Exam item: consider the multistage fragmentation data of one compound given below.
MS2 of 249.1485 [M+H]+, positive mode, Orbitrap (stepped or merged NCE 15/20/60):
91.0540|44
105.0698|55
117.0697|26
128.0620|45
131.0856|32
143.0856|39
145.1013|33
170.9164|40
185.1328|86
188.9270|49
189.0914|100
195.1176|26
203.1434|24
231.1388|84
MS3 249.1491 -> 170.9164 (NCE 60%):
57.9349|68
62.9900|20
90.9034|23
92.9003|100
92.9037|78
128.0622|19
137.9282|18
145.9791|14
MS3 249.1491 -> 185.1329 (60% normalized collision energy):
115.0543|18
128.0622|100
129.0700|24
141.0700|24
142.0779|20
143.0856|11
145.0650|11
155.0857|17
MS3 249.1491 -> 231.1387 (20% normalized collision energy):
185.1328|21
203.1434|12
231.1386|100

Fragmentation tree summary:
C15H21O3+ -(CH4O3)-> C14H17+
C15H21O3+ -(H2O)-> C15H19O2+
FORMULA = C15H20O3
CLASS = Lipids and lipid-like molecules > Prenol lipids > Terpene lactones
SMILES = C1(C)CCC2C(=C)C(=O)OC23C1CCC1(C)OC13
NAME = Arteannuin B
MAIN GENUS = Artemisia
